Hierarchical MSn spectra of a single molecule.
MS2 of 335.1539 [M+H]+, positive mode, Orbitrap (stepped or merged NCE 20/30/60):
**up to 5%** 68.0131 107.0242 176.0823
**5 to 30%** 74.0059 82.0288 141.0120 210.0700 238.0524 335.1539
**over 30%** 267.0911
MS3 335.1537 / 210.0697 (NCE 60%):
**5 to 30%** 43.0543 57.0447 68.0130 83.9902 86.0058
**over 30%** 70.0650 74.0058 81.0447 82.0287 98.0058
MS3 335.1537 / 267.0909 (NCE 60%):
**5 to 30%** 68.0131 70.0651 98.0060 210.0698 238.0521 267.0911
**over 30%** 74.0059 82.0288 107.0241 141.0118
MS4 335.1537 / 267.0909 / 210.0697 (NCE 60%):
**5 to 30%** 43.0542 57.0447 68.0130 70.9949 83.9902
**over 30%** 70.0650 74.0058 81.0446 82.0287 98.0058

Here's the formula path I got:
C16H23N4O2S+, minus C5H8 gives C11H15N4O2S+
Molecular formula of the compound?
C16H22N4O2S
Best-matching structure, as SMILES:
CCCc1nc(SC2CCCC2)c2c(=O)n(C)c(=O)n(C)c2n1
